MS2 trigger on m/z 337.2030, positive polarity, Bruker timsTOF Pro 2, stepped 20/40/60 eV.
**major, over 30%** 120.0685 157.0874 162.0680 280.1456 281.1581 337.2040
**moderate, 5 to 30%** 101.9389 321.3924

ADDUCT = [M+H]+
NEUTRAL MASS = 336.1950
FORMULA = C20H24N4O
PRECURSOR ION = C20H25N4O+
GROUPS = amide, tertiary amine, benzene ring, pyridine, piperazine
SMILES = Cc1cccc2c1N(C(=O)c1ccnc(N3CCN(C)CC3)c1)CC2
